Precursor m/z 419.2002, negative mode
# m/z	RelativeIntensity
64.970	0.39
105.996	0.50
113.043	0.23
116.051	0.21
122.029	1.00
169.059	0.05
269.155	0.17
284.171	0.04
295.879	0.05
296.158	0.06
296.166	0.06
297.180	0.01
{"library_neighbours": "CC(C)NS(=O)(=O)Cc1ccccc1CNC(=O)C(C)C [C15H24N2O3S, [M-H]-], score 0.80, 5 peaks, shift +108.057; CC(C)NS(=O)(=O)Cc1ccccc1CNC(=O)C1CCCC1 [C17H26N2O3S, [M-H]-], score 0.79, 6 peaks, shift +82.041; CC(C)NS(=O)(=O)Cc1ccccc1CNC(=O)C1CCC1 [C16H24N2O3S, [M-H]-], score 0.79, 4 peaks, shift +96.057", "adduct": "[M-H]-", "neutral_mass": "420.2083", "formula": "C22H32N2O4S", "precursor_ion": "C22H31N2O4S-", "smiles": "C(c1ccccc1CNC(=O)C12CC3CC(CC(O)(C3)C1)C2)S(=O)(=O)NC(C)C", "instrument": "Bruker timsTOF Pro 2", "collision_energy": "60 eV", "ccs": "206.4"}
